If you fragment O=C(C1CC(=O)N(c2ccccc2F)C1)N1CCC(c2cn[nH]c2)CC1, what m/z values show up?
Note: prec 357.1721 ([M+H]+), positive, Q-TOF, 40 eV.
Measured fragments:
{"data": [[121.0771,54],[124.0564,999,"C7H7FN+"],[135.0917,36,"C8H11N2+"],[152.1191,183],[178.0672,51,"C10H9FNO+"],[188.1185,84,"C11H14N3+"],[206.1292,297,"C11H16N3O+"],[234.1236,355,"C12H16N3O2+"]]}
Ion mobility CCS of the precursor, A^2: 176.7
